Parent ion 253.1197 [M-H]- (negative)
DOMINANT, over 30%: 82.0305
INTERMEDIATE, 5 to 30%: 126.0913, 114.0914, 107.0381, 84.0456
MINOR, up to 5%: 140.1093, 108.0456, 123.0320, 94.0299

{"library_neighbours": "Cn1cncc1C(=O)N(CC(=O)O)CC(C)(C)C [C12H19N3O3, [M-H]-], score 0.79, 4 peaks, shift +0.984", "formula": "C12H18N2O4", "fragments": "126.0913 C7H12NO-; 114.0914 C6H12NO-; 82.0305 C4H4NO-", "smiles": "Cc1ncoc1C(=O)N(CC(=O)O)CC(C)(C)C", "instrument": "Bruker timsTOF Pro 2", "collision_energy": "40 eV", "ccs": "161.3"}
